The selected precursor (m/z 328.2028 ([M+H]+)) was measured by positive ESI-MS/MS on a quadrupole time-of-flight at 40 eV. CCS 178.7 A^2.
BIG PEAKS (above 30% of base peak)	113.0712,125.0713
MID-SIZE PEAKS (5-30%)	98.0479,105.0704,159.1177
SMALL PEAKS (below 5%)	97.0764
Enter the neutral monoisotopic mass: 327.1947
Which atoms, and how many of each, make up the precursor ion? C19H26N3O2+
Which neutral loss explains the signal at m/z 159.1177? C7H11N3O2
Anyone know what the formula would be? C19H25N3O2
Functional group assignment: amide, methoxy, benzene ring, pyrazole
SMILES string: COc1nn(C)cc1CNC(=O)C1(c2ccccc2C)CCCC1
Proper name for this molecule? N-[(3-methoxy-1-methyl-1H-pyrazol-4-yl)methyl]-1-(2-methylphenyl)cyclopentane-1-carboxamide
